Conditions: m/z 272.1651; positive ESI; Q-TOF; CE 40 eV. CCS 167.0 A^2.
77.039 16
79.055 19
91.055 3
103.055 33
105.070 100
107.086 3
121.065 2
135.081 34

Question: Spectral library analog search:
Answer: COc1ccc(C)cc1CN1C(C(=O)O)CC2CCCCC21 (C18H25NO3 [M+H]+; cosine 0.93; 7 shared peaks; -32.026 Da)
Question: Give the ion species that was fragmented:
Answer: [M+H]+
Question: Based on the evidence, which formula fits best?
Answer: C17H21NO2
Question: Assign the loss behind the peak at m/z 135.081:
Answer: C8H11NO
Question: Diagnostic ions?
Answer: 91.055 = benzyl/tropylium, 77.039 = phenyl
Question: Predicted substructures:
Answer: alcohol, methoxy, secondary amine, benzene ring
Question: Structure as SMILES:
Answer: COc1cccc(CNC(CO)c2ccccc2)c1C
